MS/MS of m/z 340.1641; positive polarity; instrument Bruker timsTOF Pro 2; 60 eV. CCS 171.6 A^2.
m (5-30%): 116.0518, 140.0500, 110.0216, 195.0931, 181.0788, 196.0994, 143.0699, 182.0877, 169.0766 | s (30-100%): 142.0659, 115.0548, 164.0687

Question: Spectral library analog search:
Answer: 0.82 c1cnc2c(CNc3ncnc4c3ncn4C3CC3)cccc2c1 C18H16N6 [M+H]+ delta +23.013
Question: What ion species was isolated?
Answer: [M+H]+
Question: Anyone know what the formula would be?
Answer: C17H20F3N3O
Question: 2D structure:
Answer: OCc1cc2ccccc2nc1NCC1CCN(CC(F)(F)F)C1
